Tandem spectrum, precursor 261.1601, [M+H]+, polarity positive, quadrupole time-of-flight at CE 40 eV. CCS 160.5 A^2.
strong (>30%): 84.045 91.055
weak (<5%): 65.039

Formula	C15H20N2O2
Smiles	CCC(CNC(=O)C1CCC(=O)N1)c1ccccc1
